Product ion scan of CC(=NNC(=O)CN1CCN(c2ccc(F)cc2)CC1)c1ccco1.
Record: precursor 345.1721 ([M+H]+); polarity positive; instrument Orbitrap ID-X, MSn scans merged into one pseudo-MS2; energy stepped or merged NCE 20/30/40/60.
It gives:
75.0228; 100% C6H3+
122.0399; 73% C7H5FN+
193.1135; 51% C11H14FN2+
123.0352; 49%
178.0901; 48% C10H11FN2+
70.0650; 46% C4H8N+
113.0396; 37%
150.0713; 37% C9H9FN+
163.0665; 32% C9H8FN2+
138.0712; 17% C8H9FN+
345.1720; 16% C18H22FN4O2+
42.0338; 15% C2H4N+
95.0291; 15% C6H4F+
109.0447; 13% C7H6F+
74.0150; 11%
91.0541; 8%
224.0707; 6%
105.0333; 6%
135.0478; 5% C8H6FN+
149.0509; 5% C8H6FN2+
